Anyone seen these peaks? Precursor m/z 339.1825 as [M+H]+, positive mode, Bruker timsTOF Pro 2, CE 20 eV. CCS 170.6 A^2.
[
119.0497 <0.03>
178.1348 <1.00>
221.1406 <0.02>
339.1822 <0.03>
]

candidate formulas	C12H22N10S (+0.8 ppm), C19H22N4O2 (+2.8 ppm), C12H19FN10O (+7.4 ppm), C16H32ClO3P (-7.5 ppm), C17H32Cl2O2 (-8.0 ppm); 37 CHNOPSFCl formulas within 10 ppm
formula	C19H22N4O2
fragments	178.1348 C10H16N3+, 119.0497 C8H7O+
rdbe	11
name	N-(2,3-dihydro-1-benzofuran-3-yl)-4-[(pyridin-2-yl)methyl]piperazine-1-carboxamide
smiles	O=C(NC1COc2ccccc21)N1CCN(Cc2ccccn2)CC1
